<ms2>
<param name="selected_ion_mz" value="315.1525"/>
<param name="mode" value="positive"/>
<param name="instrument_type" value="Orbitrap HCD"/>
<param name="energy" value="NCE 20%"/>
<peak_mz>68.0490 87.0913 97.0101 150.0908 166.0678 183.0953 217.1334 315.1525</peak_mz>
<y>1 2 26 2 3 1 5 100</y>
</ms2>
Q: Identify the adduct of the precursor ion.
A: [M+H]+
Q: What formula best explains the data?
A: C18H22N2OS
Q: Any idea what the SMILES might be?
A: Cc1cccc(CC(=O)NC2CCN(Cc3ccsc3)C2)c1
Q: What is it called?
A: 2-(3-methylphenyl)-N-{1-[(thiophen-3-yl)methyl]pyrrolidin-3-yl}acetamide
